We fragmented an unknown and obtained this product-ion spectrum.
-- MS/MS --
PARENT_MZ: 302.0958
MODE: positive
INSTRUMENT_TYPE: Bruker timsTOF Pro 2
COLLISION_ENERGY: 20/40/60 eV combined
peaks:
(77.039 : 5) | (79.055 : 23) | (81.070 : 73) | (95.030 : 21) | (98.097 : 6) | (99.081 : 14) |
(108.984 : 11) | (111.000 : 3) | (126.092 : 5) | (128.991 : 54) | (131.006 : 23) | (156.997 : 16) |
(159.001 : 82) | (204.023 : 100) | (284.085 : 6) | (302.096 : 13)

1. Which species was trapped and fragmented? [M+H]+
2. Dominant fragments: 204.023 C8H8ClFNO2+, 159.001 C7H5ClFO+, 131.006 C6H5ClF+, 128.991 C6H3ClF+, 81.070 C6H9+
3. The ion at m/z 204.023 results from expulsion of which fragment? C6H10O
4. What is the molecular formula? C14H17ClFNO3
5. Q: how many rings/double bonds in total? 6
6. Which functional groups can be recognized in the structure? amide; alcohol; benzene ring; aryl fluoride; aryl chloride
7. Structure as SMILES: CC(CO)(NC(=O)COc1ccc(Cl)c(F)c1)C1CC1
